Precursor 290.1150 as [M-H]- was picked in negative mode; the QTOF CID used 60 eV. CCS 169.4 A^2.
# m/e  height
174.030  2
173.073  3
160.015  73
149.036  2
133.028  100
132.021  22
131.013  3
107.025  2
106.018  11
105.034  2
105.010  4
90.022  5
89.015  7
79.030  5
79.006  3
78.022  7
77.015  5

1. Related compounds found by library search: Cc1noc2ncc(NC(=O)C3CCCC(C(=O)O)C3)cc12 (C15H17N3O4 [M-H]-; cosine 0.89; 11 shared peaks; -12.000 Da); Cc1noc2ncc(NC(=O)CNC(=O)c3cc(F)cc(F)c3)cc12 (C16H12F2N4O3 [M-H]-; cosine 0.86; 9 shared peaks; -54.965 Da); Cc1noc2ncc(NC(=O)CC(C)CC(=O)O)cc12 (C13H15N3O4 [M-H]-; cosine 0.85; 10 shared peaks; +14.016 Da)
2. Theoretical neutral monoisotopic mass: 291.1219
3. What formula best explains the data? C14H17N3O4
4. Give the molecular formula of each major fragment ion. 160.015 C7H2N3O2-, 132.021 C6H2N3O-, 90.022 C5H2N2-, 89.015 C5HN2-
5. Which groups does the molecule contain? carboxylic acid, amide, pyridine
6. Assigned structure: Cc1noc2ncc(NC(=O)CC(C)(C)CC(=O)O)cc12
